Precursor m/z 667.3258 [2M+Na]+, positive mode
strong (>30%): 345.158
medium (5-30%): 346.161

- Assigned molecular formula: C20H22N2O2
- Calculated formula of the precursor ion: C40H44N4NaO4+
- Peak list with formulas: 345.158 C20H22N2NaO2+
- Instrument: Bruker timsTOF Pro 2
- Which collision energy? 40 eV
- CCS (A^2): 244.3
